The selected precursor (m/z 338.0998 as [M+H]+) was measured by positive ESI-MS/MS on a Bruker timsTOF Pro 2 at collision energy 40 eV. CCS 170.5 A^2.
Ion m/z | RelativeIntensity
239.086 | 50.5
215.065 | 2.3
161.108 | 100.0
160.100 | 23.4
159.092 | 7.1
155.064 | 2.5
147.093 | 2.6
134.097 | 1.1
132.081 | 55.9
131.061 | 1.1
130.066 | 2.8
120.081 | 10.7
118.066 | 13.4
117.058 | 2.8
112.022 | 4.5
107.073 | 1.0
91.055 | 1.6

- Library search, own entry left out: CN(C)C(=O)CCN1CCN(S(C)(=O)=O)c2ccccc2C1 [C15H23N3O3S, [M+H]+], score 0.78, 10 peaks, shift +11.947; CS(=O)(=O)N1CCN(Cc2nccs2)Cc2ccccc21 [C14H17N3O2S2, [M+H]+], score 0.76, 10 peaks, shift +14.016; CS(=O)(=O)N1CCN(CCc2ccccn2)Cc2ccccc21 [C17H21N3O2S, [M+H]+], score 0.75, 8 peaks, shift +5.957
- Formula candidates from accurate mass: C15H19N3O2S2 (+1.9 ppm), C12H23ClF3NS2 (+3.8 ppm), C10H21ClFNO8 (-4.3 ppm); 82 CHNOPSFCl formulas within 10 ppm
- Molecular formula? C15H19N3O2S2
- MS2 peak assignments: 239.086 C11H15N2O2S+; 161.108 C10H13N2+; 132.081 C9H10N+
- Can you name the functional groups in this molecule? tertiary amine; aniline nitrogen; sulfonamide; benzene ring
- Best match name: 1-methanesulfonyl-4-[2-(1,2-thiazol-5-yl)ethyl]-2,3,4,5-tetrahydro-1H-1,4-benzodiazepine
- Identify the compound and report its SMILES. C1CN(CCc2ccns2)Cc2ccccc2N1S(C)(=O)=O
